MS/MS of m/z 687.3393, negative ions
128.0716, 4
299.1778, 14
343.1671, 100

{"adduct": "[2M-H]-", "neutral_mass": "344.1736", "formula": "C19H24N2O4", "fragments": "343.1671 C19H23N2O4-, 299.1778 C18H23N2O2-, 128.0716 C6H10NO2-", "smiles": "CN1C(=O)CCC(C(=O)N2CCCC(C(=O)O)C2)C1c1ccccc1", "name": "1-(1-methyl-6-oxo-2-phenylpiperidine-3-carbonyl)piperidine-3-carboxylic acid", "instrument": "Bruker timsTOF Pro 2", "collision_energy": "40 eV", "ccs": "253.8"}
